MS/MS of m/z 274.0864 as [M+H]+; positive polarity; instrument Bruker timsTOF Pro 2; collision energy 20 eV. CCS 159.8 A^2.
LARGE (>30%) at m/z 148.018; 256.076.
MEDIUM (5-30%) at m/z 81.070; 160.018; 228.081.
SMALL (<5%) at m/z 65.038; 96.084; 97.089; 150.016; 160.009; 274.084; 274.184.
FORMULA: C10H15N3O4S
SMILES: O=S(=O)(NCC1(C(=O)O)CCCC1)c1c[nH]cn1
